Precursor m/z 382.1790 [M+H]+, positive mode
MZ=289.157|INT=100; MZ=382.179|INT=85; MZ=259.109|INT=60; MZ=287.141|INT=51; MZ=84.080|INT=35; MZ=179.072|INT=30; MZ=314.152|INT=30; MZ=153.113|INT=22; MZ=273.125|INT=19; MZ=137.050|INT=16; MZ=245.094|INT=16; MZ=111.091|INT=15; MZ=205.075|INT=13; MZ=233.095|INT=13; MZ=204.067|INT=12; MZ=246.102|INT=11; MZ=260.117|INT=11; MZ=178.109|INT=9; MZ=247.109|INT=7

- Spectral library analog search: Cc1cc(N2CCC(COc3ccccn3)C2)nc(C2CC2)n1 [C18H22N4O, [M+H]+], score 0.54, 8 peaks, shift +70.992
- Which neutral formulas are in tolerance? C19H20FN7O (+1.0 ppm), C16H21F2N7O2 (-2.0 ppm), C19H28FN3S2 (+2.2 ppm); 39 CHNOPSFCl formulas within 5 ppm
- Identify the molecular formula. C19H20FN7O
- Which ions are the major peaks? 314.152 C15H17FN7+; 289.157 C14H18FN6+; 287.141 C14H16FN6+; 259.109 C12H12FN6+; 84.080 C5H10N+
- IHD? 13
- What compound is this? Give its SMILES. Fc1ccc(Nc2nc(NN=Cc3ccco3)nc(N3CCCCC3)n2)cc1
- Compound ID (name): N-(4-fluorophenyl)-4-[(2E)-2-(furan-2-ylmethylidene)hydrazinyl]-6-(piperidin-1-yl)-1,3,5-triazin-2-amine
- MS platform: Orbitrap ID-X
- CE: NCE 45
